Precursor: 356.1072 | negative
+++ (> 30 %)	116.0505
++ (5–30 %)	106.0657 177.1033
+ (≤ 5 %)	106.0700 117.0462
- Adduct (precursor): [M-H]-
- Neutral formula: C18H19N3O3S
- Annotate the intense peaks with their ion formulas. 177.1033 C10H13N2O-, 116.0505 C8H6N-, 106.0657 C7H8N-
- Single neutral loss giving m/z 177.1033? C8H5NO2S
- Please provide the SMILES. Cc1ccccc1NC(=O)CN(C)S(=O)(=O)Cc1ccc(C#N)cc1
- Instrument: Bruker timsTOF Pro 2
- Which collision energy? 40 eV
- CCS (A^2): 194.6
